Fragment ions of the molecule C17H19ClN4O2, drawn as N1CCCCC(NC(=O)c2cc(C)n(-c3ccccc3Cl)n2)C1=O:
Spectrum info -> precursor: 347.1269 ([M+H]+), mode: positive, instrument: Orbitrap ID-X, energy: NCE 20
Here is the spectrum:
(84.0807 999) C5H10N+;(112.0756 85) C6H10NO+;(218.0480 78) C11H9ClN3+;(219.0326 33) C11H8ClN2O+;(236.0585 85) C11H11ClN3O+;(237.0425 427);(301.1212 102) C16H18ClN4+;(302.1056 28) C16H17ClN3O+;(329.1161 629) C17H18ClN4O+;(347.1264 660) C17H20ClN4O2+
